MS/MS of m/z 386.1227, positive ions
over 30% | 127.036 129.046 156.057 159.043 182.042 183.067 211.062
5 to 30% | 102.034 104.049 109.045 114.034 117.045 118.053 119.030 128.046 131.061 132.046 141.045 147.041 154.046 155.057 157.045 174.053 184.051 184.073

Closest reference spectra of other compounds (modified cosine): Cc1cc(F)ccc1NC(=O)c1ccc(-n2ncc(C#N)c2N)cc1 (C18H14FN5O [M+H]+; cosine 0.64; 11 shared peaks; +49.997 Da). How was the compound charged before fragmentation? [M+H]+. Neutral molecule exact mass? 385.1150. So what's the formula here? C19H14F3N5O. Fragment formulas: 211.062 C11H7N4O+; 183.067 C10H7N4+; 182.042 C9H6F2NO+; 174.053 C8H7F3N+; 159.043 C8H6F3+. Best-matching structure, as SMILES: Cc1cc(NC(=O)c2ccc(-n3ncc(C#N)c3N)cc2)cc(C(F)(F)F)c1. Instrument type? Bruker timsTOF Pro 2. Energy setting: 60 eV. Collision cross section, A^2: 195.4.
